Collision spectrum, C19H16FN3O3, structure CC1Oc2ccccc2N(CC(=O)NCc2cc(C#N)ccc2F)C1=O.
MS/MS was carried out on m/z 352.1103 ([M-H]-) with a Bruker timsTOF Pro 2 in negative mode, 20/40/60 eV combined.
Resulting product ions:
{"mz": [118.031,134.061,144.045,162.056,213.057], "intensity": [250,94,267,1000,89], "label": ["","C8H8NO-","C9H6NO-","C9H8NO2-",""]}
Collision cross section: 189.2
